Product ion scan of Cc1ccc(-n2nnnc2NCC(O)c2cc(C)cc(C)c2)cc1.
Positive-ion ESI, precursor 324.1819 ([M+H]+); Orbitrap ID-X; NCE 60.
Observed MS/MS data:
mz = { 79.0544,91.0545,95.0495,105.0702,106.0654,107.0859,109.0652,116.0625,117.0703,118.0530,118.0656,119.0608,119.0860,129.0704,130.0657,131.0735,131.0860,133.0641,133.0765,176.0941 };
ab = { 191,819,59,81,855,101,219,101,59,183,398,113,674,51,119,162,147,548,1000,56 };
